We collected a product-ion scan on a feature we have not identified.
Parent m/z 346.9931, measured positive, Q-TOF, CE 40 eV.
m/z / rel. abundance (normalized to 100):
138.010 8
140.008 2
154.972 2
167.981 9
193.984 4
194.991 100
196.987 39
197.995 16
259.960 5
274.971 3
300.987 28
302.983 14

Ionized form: [M+H]+
Product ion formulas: 300.987 C11H10ClN2O2S2+; 274.971 C9H8ClN2O2S2+; 259.960 C9H7ClNO2S2+; 193.984 C9H5ClNS+
Observed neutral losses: CH2O2 (formic acid (or H2O + CO)) to 300.987
Predicted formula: C12H11ClN2O4S2
2D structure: CC(NS(=O)(=O)c1csc(-c2ccc(Cl)cc2)n1)C(=O)O
Molecule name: (2R)-2-[2-(4-chlorophenyl)-1,3-thiazole-4-sulfonamido]propanoic acid
